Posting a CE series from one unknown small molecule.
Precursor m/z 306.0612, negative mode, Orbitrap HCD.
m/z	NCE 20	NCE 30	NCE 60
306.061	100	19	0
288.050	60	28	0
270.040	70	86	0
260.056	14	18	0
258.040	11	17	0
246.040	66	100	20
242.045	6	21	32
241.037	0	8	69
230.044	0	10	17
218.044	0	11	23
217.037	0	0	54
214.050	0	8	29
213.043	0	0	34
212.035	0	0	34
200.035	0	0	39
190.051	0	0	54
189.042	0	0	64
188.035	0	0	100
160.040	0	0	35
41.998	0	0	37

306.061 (C14H12NO7-) is most intense at low collision energy but is overtaken by 188.035 (C10H6NO3-) at high collision energy.
Q: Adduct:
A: [M-H]-
Q: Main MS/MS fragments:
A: 288.050 C14H10NO6-; 270.040 C14H8NO5-; 260.056 C13H10NO5-; 258.040 C13H8NO5-; 246.040 C12H8NO5-; 242.045 C13H8NO4-; 230.044 C12H8NO4-; 218.044 C11H8NO4-
Q: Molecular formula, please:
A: C14H13NO7
Q: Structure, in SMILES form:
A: O=C1NC2C(=CC(O)C(O)C2O)c2cc3c(c(O)c21)OCO3
Q: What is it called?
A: Narciclasine
Q: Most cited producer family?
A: Amaryllidaceae
